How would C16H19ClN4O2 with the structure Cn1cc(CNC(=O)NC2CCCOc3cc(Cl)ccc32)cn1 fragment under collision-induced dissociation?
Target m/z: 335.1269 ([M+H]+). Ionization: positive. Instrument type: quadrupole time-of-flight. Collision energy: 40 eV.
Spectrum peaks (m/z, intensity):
m/z	83.0605	95.0606	117.0702	125.0160	127.0546	131.0498	138.0666	141.0107	145.0653	146.0733	153.0105	153.0471	181.0424
int	29	66	15	63	3	5	44	8	32	100	4	11	57
annotation	C4H7N2+	C5H7N2+	C9H9+	C7H6Cl+	C10H7+	C9H7O+	C6H8N3O+	C7H6ClO+	C10H9O+	-	C8H6ClO+	C9H10Cl+	C10H10ClO+
